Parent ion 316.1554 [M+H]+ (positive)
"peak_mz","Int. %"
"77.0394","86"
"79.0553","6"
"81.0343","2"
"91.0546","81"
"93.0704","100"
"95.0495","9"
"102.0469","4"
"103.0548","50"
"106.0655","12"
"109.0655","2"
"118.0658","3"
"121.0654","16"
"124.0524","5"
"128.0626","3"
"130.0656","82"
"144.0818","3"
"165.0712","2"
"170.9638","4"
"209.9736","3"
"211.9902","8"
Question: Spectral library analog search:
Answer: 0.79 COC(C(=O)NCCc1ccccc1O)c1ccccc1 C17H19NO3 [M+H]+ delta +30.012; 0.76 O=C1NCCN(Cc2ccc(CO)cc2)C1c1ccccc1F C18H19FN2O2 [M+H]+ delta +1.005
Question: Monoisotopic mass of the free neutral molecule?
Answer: 315.1471
Question: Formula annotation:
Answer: C18H21NO4
Question: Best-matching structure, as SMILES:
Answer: Cc1ccc(C2COCCN2Cc2ccccc2CC(=O)O)o1
Question: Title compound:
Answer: 2-(2-{[3-(5-methylfuran-2-yl)morpholin-4-yl]methyl}phenyl)acetic acid
Question: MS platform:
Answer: Bruker timsTOF Pro 2
Question: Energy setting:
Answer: 60 eV
Question: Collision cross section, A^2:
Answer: 167.2
